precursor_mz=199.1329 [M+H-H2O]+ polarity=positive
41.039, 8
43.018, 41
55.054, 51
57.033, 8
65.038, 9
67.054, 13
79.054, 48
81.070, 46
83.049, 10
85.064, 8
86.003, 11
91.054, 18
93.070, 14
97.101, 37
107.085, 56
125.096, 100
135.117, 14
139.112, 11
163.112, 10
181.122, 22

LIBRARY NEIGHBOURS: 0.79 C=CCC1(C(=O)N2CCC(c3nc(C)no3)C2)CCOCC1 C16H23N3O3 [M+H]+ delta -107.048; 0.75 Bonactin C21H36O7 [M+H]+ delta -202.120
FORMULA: C11H20O4
PRECURSOR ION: C11H19O3+
FRAGMENTS: 125.096 C8H13O+, 107.085 C8H11+, 55.054 C4H7+
SMILES: CCC(O)CC1CCC(C(C)C(=O)O)O1
NAME: Homononactinic acid
INSTRUMENT: Orbitrap ID-X, MSn scans merged into one pseudo-MS2
COLLISION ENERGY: merged NCE 15/20/40/60
